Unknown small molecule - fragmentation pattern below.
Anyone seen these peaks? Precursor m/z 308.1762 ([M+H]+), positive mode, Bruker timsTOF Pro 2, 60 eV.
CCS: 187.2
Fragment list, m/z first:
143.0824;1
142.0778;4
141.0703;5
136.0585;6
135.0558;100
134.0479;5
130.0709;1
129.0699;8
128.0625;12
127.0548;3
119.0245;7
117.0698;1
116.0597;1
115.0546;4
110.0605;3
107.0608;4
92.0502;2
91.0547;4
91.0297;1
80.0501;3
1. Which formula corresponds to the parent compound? C19H21N3O
2. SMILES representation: Cc1cc(NC(=O)N2CCC(=Cc3ccccc3)CC2)ccn1
3. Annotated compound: N-(2-methylpyridin-4-yl)-4-(phenylmethylidene)piperidine-1-carboxamide
